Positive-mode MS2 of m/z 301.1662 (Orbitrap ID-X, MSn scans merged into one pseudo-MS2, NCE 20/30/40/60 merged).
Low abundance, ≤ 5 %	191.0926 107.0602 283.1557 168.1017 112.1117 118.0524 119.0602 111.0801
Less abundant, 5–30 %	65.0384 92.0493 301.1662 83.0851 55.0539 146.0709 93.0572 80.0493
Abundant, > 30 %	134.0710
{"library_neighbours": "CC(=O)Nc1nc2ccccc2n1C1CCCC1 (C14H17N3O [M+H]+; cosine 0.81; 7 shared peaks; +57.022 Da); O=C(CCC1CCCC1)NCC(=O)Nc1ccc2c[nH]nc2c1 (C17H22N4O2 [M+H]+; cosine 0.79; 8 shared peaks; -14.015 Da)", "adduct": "[M+H]+", "formula": "C16H20N4O2", "fragments": "146.0709 C8H8N3+; 134.0710 C7H8N3+; 93.0572 C6H7N+; 92.0493 C6H6N+; 83.0851 C6H11+; 80.0493 C5H6N+; 65.0384 C5H5+; 55.0539 C4H7+", "smiles": "O=C(CNC(=O)C1CCCCC1)Nc1nc2ccccc2[nH]1"}
